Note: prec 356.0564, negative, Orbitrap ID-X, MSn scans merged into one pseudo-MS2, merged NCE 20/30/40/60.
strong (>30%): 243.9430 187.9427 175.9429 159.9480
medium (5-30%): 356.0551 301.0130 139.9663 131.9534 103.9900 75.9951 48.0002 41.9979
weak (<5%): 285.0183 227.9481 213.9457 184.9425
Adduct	[M-H]-
Formula	C15H17Cl2N3O3
Smiles	CCCCOc1c(Cl)cc(C(=O)Nc2nonc2CC)cc1Cl
